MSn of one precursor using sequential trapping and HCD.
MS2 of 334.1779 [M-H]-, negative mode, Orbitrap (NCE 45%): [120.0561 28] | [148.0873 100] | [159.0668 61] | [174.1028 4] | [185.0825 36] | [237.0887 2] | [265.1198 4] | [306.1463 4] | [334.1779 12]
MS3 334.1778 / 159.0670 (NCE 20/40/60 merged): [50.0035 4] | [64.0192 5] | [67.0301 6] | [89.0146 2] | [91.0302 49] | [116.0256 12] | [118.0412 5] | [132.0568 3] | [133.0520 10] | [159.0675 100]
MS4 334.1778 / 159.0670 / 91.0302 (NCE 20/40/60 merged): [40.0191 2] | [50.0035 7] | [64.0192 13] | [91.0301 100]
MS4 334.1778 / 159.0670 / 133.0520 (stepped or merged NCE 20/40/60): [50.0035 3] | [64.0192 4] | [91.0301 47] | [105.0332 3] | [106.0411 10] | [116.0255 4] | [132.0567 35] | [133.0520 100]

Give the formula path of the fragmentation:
C18H20N7-, minus C10H13N3 gives C8H7N4-, minus C3H4N2 gives C5H3N2-
C18H20N7-, minus C10H13N3 gives C8H7N4-, minus C2H2 gives C6H5N4-
What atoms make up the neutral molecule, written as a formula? C18H21N7
What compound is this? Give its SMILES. N1(c2ncnc3cc[nH]c23)CCN(c2cc(C3CCC3)ncn2)CC1
